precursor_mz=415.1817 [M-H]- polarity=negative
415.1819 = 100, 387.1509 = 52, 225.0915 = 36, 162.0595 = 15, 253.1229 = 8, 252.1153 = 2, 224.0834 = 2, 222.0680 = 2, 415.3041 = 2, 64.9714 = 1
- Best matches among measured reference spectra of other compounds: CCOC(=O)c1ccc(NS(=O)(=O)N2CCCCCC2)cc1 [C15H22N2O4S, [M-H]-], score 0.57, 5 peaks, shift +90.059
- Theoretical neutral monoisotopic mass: 416.1882
- State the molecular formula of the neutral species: C21H28N4O3S
- What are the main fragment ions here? 387.1509 C19H23N4O3S-, 162.0595 C6H12NO2S-
- SMILES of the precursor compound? C1CCCN(S(=O)(=O)c2cccc(C(=O)Nc3cc(C4CCC4)nn3C)c2)CC1
- Name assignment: 3-(azepane-1-sulfonyl)-N-(3-cyclobutyl-1-methyl-1H-pyrazol-5-yl)benzamide
- Which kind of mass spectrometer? Bruker timsTOF Pro 2
- Which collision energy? 20/40/60 eV combined
- Collision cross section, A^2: 210.6
